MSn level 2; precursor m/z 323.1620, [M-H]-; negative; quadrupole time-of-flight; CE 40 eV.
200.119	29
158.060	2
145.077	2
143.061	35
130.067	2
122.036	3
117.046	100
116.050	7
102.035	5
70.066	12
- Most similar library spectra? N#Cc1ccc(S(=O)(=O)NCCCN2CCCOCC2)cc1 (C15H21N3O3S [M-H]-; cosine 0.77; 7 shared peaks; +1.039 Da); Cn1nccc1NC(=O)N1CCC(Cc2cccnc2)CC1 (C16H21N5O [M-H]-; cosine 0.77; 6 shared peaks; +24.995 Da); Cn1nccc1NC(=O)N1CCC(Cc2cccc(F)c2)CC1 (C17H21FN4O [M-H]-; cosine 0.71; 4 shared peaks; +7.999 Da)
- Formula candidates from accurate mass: C17H20N6O (-1.8 ppm), C14H29FN2OS2 (-3.9 ppm), C11H22F2N6O3 (-8.8 ppm); 32 CHNOPSFCl formulas within 10 ppm
- Determine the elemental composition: C17H20N6O
- Inferred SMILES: N#Cc1ccccc1N1CCCN(C(=O)NCc2cc[nH]n2)CC1
- Structure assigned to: 4-(2-cyanophenyl)-N-[(1H-pyrazol-3-yl)methyl]-1,4-diazepane-1-carboxamide
